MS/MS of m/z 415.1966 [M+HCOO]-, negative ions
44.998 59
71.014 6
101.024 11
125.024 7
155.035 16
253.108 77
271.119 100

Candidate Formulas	C13H31FN6OS2 (-0.2 ppm), C19H30O7 (-2.0 ppm), C15H35ClN4S2 (-2.1 ppm), C12H27FN6O6 (+2.1 ppm), C16H30F3N2O2P (-3.5 ppm); 29 CHNOPSFCl formulas within 5 ppm
Formula	C19H30O7
Smiles	OC1OC(C2COC3(CCCCC3)O2)C2OC3(CCCCC3)OC2C1O
Instrument	Orbitrap ID-X
Collision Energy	NCE 15%
